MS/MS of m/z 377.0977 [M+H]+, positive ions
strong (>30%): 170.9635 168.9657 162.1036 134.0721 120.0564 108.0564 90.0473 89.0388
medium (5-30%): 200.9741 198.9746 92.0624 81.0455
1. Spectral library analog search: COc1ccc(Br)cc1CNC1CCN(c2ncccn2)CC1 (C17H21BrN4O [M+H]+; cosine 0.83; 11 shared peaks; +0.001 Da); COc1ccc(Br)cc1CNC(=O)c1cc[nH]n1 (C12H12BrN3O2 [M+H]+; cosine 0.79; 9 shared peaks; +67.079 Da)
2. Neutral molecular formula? C17H21BrN4O
3. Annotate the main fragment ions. 168.9657 C7H6Br+, 162.1036 C9H12N3+, 90.0473 C7H6+
4. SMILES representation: COc1ccc(Br)cc1CNC1CCCN(c2cccnn2)C1
5. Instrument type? Bruker timsTOF Pro 2
6. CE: 60 eV
7. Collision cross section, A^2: 178.9
